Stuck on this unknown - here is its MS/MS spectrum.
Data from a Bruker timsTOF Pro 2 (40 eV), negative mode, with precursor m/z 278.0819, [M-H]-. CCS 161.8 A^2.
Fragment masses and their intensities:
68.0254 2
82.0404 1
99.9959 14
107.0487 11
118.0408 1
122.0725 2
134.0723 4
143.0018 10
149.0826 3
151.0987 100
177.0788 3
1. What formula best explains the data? C12H14ClN5O
2. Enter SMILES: O=C(c1cc(Cl)c[nH]1)N1CCCCC1c1nc[nH]n1
3. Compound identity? 1-(4-chloro-1H-pyrrole-2-carbonyl)-2-(1H-1,2,4-triazol-3-yl)piperidine
